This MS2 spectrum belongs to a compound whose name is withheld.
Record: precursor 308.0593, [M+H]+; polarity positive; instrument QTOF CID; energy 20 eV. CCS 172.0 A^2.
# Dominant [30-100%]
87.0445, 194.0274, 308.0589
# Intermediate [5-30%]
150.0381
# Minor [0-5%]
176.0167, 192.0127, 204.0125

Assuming [M+H]+, subtracting the adduct gives 308.0593 - 1.0073 = 307.0520 Da for the neutral.
formula_candidates=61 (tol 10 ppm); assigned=C14H13NO5S; error=+1.9 ppm; rdbe=9
Assigned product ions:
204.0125 C10H6NO2S+, loss of C4H8O3
194.0274 C9H8NO2S+, loss of C5H6O3
150.0381 C8H8NS+, loss of C6H6O5
87.0445 C4H7O2+, loss of C10H7NO3S
Substructures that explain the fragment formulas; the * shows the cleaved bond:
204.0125 *C(=O)Nc1ccc2sc(C(*)=O)cc2c1
194.0274 *Nc1ccc2sc(C(=O)O)cc2c1
150.0381 *Nc1ccc2sc(*)cc2c1
87.0445 *C1COCCO1
The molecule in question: 5-(1,4-dioxane-2-amido)-1-benzothiophene-2-carboxylic acid (C14H13NO5S), SMILES O=C(O)c1cc2cc(NC(=O)C3COCCO3)ccc2s1.
